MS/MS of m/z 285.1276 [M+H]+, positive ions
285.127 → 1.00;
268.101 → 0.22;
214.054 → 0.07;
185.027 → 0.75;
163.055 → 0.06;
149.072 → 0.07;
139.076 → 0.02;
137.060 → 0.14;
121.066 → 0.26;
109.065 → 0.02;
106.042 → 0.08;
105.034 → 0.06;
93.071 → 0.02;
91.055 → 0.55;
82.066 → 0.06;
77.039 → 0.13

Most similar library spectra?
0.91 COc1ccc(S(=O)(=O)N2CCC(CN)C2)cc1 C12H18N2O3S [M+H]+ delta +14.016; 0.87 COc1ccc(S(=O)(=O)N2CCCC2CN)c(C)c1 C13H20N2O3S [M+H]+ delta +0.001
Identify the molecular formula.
C13H20N2O3S
Any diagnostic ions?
77.039 = phenyl
Calculate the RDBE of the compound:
5
Name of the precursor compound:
1-[1-(4-methoxy-3-methylbenzenesulfonyl)pyrrolidin-3-yl]methanamine
Translate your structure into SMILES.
C1CC(CN)CN1S(=O)(=O)c1ccc(OC)c(C)c1
Which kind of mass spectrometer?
Bruker timsTOF Pro 2
Which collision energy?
stepped 20/40/60 eV
